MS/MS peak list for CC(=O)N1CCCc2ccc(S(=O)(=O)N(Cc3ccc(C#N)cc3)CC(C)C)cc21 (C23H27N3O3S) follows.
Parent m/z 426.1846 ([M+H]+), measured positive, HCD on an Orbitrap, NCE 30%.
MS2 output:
dominant (>30%): 116.050 [C8H6N+], 291.150 | intermediate (5-30%): 174.092 [C11H12NO+], 192.102, 222.059 [C11H12NO2S+], 248.131, 265.134, 353.095 [C19H17N2O3S+] | minor (<5%): 72.081 [C4H10N+], 140.107, 187.123 [C12H15N2+], 247.123, 256.064, 265.044 [C15H9N2OS+], 289.134, 293.074 [C17H13N2OS+]
